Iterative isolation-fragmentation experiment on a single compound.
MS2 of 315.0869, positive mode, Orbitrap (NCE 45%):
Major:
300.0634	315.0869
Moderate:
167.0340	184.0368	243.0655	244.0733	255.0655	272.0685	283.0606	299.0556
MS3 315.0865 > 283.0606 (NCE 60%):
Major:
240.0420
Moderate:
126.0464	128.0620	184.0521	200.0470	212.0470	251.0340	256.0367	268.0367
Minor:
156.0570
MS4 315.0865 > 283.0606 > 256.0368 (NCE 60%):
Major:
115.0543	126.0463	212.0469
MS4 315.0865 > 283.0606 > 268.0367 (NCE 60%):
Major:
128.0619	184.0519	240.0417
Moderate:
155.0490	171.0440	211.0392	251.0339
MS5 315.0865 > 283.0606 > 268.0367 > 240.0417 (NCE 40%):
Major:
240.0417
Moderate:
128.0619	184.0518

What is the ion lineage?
C17H15O6+ -(CH4O)-> C16H11O5+ -(C2H3)-> C14H8O5+
C17H15O6+ -(CH4O)-> C16H11O5+ -(CH3)-> C15H8O5+ -(CO)-> C14H8O4+
Which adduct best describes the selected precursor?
[M+H]+
Proposed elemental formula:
C17H14O6
Natural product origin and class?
Shikimates and Phenylpropanoids / Isoflavonoids / Isoflavones
Annotated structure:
COc1ccc(-c2coc3cc(O)c(OC)cc3c2=O)cc1O
Compound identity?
Odoratin
